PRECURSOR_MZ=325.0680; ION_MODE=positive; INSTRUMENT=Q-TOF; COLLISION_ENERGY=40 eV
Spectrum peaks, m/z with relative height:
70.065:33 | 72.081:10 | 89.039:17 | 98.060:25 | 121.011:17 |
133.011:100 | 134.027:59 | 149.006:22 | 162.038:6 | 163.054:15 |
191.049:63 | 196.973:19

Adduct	[M+H]+
Neutral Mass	324.0602
Formula	C14H16N2O3S2
Diagnostic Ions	70.065 = pyrrolinium (proline/pyrrolidine immonium)
Smiles	O=C(CNS(=O)(=O)c1cc2ccccc2s1)N1CCCC1
